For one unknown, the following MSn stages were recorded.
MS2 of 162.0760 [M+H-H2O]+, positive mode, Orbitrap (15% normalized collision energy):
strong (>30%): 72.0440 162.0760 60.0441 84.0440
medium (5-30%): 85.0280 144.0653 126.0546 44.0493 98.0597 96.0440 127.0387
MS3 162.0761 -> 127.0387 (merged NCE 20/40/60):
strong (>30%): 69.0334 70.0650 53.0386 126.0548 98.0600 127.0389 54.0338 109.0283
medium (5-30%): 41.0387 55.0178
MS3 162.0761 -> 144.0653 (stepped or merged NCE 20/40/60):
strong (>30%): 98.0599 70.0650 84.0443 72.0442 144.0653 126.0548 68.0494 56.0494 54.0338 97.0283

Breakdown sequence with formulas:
C6H12NO4+ -(H5NO)-> C6H7O3+
C6H12NO4+ -(H2O)-> C6H10NO3+
formula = C6H13NO5
smiles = NC(C(O)C=O)C(O)C(O)CO
name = Kanosamine
